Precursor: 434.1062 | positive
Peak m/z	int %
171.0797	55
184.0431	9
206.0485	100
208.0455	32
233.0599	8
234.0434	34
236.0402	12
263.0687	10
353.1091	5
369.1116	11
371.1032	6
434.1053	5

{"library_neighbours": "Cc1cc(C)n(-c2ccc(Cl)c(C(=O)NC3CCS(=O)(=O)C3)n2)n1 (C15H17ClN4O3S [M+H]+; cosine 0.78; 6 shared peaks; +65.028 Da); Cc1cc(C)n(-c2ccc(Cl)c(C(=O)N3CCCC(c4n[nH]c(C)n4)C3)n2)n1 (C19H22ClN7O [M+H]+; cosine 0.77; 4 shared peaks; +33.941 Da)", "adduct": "[M+H]+", "formula": "C19H20ClN5O3S", "smiles": "Cc1cc(C)n(-c2ccc(Cl)c(C(=O)NCCc3ccc(S(N)(=O)=O)cc3)n2)n1", "instrument": "Bruker timsTOF Pro 2", "collision_energy": "40 eV", "ccs": "189.2"}
